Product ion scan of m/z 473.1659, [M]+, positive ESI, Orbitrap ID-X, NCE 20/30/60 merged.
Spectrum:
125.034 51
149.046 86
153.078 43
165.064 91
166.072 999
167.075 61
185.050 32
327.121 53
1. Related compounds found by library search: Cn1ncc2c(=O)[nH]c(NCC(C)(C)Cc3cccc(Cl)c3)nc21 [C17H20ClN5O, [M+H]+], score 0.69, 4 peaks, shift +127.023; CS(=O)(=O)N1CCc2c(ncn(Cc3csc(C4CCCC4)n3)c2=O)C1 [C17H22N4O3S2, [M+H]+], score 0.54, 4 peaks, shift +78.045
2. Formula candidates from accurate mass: C17H32NO12P (+0.5 ppm), C20H23N7O7 (+1.2 ppm), C16H30F2N5O5PS (-1.9 ppm), C20H31F4NO3S2 (-3.6 ppm); 130 CHNOPSFCl formulas within 5 ppm
3. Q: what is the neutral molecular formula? C20H23N7O7
4. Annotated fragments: 327.121 C15H15N6O3+, 166.072 C6H8N5O+, 165.064 C6H7N5O+, 153.078 C6H9N4O+, 149.046 C6H5N4O+
5. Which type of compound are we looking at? Pteridines and derivatives / Pterins and derivatives
6. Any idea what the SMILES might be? Nc1nc(=O)c2c([nH]1)NCC(CNc1ccc(C(=O)NC(CCC(=O)O)C(=O)O)cc1)N2C=O
7. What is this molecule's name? Calcium levofolinate
8. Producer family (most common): Hominidae
